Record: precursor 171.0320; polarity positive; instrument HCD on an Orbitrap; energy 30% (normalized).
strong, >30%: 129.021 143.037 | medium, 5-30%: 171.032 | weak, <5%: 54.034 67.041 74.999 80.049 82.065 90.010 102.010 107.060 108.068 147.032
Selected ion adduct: [M+H-H2O]+. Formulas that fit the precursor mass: C7H9ClN2O2 (+0.2 ppm), C6H9N2O3P (+1.1 ppm), C5H5FN4O3 (+3.8 ppm). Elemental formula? C7H9ClN2O2. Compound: 3-(4-chloro-1-methyl-1H-pyrazol-3-yl)propanoic acid. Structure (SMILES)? Cn1cc(Cl)c(CCC(=O)O)n1.
